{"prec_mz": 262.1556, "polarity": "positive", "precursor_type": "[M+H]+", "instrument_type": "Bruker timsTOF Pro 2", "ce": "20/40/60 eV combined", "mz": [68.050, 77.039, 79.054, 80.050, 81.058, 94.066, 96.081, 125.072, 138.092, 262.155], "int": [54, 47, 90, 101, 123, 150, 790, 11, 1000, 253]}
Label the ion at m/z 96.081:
C6H10N+
What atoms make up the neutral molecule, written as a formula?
C14H19N3O2
Any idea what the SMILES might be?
CCc1cc(=O)n(Cc2ncc(C(C)(C)C)o2)cn1
Exam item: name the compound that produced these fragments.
3-[(5-tert-butyl-1,3-oxazol-2-yl)methyl]-6-ethyl-3,4-dihydropyrimidin-4-one
